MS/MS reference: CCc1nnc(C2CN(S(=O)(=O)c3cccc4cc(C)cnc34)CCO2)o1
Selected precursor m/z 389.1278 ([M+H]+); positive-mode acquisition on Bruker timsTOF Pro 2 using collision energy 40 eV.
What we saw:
strong (>30%): 142.066 [C10H8N+] 206.027 [C10H8NO2S+]
medium (5-30%): 115.055 174.038 190.033 [C10H8NOS+] 249.070 [C12H13N2O2S+] 291.080 [C14H15N2O3S+]
weak (<5%): 152.083 [C7H10N3O+] 167.082 [C8H11N2O2+] 389.129 [C18H21N4O4S+]
Ion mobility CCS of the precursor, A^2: 182.5
